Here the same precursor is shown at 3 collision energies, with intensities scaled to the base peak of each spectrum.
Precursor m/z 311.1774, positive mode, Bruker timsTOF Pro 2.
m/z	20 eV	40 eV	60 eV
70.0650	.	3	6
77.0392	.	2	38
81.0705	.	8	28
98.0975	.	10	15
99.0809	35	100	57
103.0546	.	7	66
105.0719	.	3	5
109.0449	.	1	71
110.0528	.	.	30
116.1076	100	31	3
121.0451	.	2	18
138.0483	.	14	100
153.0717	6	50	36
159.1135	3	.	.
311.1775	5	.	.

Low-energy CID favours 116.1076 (C6H14NO+), whereas high-energy CID favours 138.0483 (C8H7FO+).
1. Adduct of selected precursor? [M+H]+
2. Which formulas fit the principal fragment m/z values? 153.0717 C9H10FO+; 138.0483 C8H7FO+; 121.0451 C8H6F+; 116.1076 C6H14NO+; 110.0528 C7H7F+; 109.0449 C7H6F+; 103.0546 C8H7+; 99.0809 C6H11O+
3. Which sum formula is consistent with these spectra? C16H23FN2O3
4. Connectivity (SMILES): COc1cc(C(C)NC(=O)NC(C)C2CCCO2)ccc1F
